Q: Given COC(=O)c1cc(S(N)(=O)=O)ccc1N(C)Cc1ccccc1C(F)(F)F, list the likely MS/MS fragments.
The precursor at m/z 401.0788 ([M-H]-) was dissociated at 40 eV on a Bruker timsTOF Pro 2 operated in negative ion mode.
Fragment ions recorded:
# m/z|I|assignment
78.9733|5|HNO2S-
79.9810|25|H2NO2S-
119.0620|34|
133.0763|6|
148.0403|16|
149.0486|18|
153.0016|8|C7H5O2S-
155.0044|7|
162.0558|36|C9H8NO2-
163.0508|29|
168.0118|12|
178.0750|29|
182.0286|29|C8H8NO2S-
183.0237|62|
197.0392|100|C8H9N2O2S-
226.0184|37|C9H8NO4S-
227.0145|6|
241.0298|58|
242.0372|78|
401.0795|10|C17H16F3N2O4S-
CCS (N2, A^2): 195.0
